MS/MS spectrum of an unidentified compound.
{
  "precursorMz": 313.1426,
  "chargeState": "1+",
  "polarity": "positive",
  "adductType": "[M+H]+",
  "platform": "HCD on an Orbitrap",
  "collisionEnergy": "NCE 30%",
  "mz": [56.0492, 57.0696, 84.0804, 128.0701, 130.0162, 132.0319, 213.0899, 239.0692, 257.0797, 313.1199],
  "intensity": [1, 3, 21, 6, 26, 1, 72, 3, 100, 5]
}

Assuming [M+H]+, what neutral mass results? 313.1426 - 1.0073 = 312.1353 Da.
19 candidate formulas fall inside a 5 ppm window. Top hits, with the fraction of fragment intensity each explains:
C14H21ClN4O2 +0.1 ppm, 100%
C13H21N4O3P +0.6 ppm, 100%
C12H17FN6O3 +2.3 ppm, 100%
Coverage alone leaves C14H21ClN4O2 and C13H21N4O3P tied. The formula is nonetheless C14H21ClN4O2 (+0.1 ppm, RDBE 6).
Fragment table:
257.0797 C10H14ClN4O2+, loss of butene (C4H8)
213.0899 C9H14ClN4+, loss of C5H8O2 (Boc group as isobutene + CO2)
130.0162 C4H5ClN3+, loss of C10H17NO2
128.0701 C6H10NO2+, loss of C8H12ClN3
84.0804 C5H10N+, loss of C9H12ClN3O2; tetrahydropyridinium (piperidine type)
Substructure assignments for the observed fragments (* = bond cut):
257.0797 *OC(=O)N1CCC(Nc2cc(Cl)ncn2)CC1
213.0899 *N1CCC(Nc2cc(Cl)ncn2)CC1
130.0162 *Nc1cc(Cl)ncn1
84.0804 *C1CCN(*)CC1
All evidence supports C14H21ClN4O2 with the connectivity CC(C)(C)OC(=O)N1CCC(Nc2cc(Cl)ncn2)CC1.
